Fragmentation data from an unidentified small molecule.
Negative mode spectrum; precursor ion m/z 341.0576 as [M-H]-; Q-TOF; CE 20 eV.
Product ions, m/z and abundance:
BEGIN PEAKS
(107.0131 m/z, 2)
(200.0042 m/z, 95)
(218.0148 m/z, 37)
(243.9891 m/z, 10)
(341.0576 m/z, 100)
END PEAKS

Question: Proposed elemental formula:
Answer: C14H16Cl2N4O2
Question: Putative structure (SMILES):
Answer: Cn1cc(NC(=O)N(CCO)Cc2ccc(Cl)c(Cl)c2)cn1
